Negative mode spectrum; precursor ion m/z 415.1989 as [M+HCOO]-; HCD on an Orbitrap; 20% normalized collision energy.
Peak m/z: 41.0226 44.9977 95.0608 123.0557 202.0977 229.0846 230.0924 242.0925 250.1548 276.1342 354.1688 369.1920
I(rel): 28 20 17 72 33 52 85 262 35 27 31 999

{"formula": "C20H26N4O3", "smiles": "C1CCC(C(=O)NCC(=O)Nc2c(C)n(C)n(-c3ccccc3)c2=O)CC1"}
